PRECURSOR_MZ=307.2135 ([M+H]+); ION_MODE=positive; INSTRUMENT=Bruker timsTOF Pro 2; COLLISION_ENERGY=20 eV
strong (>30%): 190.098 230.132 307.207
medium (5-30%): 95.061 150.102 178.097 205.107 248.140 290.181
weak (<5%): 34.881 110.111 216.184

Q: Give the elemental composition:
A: C16H26N4O2
Q: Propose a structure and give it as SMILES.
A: n1(C)nccc1C1NC(=O)CCC1NC1CC(OC(C)C)C1
